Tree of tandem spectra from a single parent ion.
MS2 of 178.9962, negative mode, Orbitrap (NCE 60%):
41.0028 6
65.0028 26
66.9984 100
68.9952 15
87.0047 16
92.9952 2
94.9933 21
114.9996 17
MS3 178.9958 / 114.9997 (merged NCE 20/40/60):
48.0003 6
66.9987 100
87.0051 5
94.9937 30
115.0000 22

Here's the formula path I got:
C6H2F3O3-, minus CHFO2 gives C5HF2O-
How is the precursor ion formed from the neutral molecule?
[M-H]-
Formula:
C6H3F3O3
Proposed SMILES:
O=C(O)c1ccc(C(F)(F)F)o1
